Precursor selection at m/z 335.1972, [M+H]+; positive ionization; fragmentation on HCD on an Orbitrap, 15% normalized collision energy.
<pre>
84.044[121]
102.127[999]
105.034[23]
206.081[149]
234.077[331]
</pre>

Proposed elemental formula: C18H26N2O4. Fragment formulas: 234.077 C12H12NO4+; 206.081 C11H12NO3+; 102.127 C6H16N+; 84.044 C4H6NO+. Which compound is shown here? proglumide. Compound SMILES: CCCN(CCC)C(=O)C(CCC(=O)O)NC(=O)c1ccccc1.
